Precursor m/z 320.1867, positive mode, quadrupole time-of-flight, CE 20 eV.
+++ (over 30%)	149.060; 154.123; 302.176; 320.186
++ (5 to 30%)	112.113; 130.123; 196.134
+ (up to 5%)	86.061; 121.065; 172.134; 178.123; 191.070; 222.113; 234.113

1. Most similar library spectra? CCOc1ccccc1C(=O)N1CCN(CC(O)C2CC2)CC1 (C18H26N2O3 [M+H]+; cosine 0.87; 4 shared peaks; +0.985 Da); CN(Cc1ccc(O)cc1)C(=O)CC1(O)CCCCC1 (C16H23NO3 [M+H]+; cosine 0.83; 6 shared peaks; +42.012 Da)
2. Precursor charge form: [M+H]+
3. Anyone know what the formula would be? C18H25NO4
4. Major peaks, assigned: 302.176 C18H24NO3+; 196.134 C11H18NO2+; 154.123 C9H16NO+; 149.060 C9H9O2+; 112.113 C7H14N+
5. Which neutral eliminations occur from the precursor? H2O (water) to 302.176
6. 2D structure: COc1ccc2c(c1)OCC2CC(=O)N(C)CC1CCCC1O
